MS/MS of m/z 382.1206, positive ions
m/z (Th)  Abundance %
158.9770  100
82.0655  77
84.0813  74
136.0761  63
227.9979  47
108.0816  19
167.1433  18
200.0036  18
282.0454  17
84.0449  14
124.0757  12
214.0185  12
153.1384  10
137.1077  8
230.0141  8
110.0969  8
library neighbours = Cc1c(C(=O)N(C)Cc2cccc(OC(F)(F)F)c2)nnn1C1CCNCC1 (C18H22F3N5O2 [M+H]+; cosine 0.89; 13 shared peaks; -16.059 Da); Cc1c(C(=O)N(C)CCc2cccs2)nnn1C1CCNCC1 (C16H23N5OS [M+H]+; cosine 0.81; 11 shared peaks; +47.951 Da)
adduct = [M+H]+
candidate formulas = C23H15F4N (-1.9 ppm), C17H21Cl2N5O (+2.6 ppm), C18H18F3N3OS (+2.8 ppm), C20H19ClF3NO (+6.8 ppm); 134 CHNOPSFCl formulas within 10 ppm
formula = C17H21Cl2N5O
precursor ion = C17H22Cl2N5O+
fragments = 200.0036 C9H8Cl2N+, 158.9770 C7H5Cl2+, 84.0813 C5H10N+, 82.0655 C5H8N+
diagnostic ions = 84.0813 = tetrahydropyridinium (piperidine type)
smiles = Cc1c(C(=O)N(C)Cc2ccc(Cl)c(Cl)c2)nnn1C1CCNCC1
instrument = Bruker timsTOF Pro 2
collision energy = 40 eV
ccs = 183.0
